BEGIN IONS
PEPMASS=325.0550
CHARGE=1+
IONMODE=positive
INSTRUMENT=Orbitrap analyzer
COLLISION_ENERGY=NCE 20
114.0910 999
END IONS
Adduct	[M+H]+
Neutral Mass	324.0473
Formula	C14H17BrN2O2
Smiles	OCCN(CCc1nc2cc(Br)ccc2o1)C1CC1
